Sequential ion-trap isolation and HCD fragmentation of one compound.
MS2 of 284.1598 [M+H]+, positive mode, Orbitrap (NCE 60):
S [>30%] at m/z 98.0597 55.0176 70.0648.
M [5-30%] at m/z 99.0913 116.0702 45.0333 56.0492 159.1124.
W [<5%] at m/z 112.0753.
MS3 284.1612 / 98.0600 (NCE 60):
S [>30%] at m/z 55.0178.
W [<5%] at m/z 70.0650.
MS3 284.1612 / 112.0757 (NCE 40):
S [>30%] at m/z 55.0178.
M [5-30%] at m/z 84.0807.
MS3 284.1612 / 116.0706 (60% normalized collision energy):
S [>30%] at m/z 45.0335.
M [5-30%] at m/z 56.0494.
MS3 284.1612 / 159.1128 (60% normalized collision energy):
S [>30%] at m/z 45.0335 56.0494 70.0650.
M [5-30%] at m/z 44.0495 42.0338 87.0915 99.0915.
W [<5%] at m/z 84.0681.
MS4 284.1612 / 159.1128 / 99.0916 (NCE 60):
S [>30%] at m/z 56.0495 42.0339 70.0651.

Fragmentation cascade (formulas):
C13H22N3O4+, minus C8H14N2O3 gives C5H8NO+
C13H22N3O4+, minus C7H12N2O3 gives C6H10NO+
C13H22N3O4+, minus C8H12N2O2 gives C5H10NO2+
C13H22N3O4+, minus C6H7NO2 gives C7H15N2O2+, minus C2H4O2 gives C5H11N2+
FORMULA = C13H21N3O4
SMILES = COCC(=O)N1CCN(C(=O)C2CCCC(=O)N2)CC1
